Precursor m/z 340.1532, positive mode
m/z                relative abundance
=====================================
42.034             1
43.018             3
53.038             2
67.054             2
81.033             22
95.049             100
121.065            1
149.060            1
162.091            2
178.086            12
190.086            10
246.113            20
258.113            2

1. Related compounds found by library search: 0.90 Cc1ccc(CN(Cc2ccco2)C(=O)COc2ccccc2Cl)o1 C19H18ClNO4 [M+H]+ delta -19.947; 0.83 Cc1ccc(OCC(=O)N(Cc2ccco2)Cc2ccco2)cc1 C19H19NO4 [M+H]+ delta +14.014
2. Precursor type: [M+H]+
3. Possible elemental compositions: C15H21F4NO3 (+0.5 ppm), C12H25N3O6S (-1.4 ppm), C20H21NO4 (-3.3 ppm), C11H23FN5O4P (-3.7 ppm); 25 CHNOPSFCl formulas within 5 ppm
4. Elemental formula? C20H21NO4
5. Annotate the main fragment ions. 246.113 C14H16NO3+, 190.086 C11H12NO2+, 178.086 C10H12NO2+, 95.049 C6H7O+, 81.033 C5H5O+
6. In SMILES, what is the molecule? Cc1cccc(OCC(=O)N(Cc2ccco2)Cc2ccc(C)o2)c1
7. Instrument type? Orbitrap ID-X
8. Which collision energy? merged NCE 15/20/60
